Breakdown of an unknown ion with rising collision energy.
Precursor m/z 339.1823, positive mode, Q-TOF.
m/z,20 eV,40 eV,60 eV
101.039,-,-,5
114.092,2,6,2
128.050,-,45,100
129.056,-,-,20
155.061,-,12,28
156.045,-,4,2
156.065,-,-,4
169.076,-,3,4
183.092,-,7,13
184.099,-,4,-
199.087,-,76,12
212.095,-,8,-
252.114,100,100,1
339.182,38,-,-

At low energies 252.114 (C15H14N3O+) dominates the spectrum; 128.050 (C9H6N+) does so at high energies.
adduct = [M+H]+
fragments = 252.114 C15H14N3O+; 199.087 C12H11N2O+; 183.092 C12H11N2+; 155.061 C10H7N2+; 128.050 C9H6N+
formula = C19H22N4O2
smiles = N#CCCN(CCN1CCOCC1)C(=O)c1nccc2ccccc12
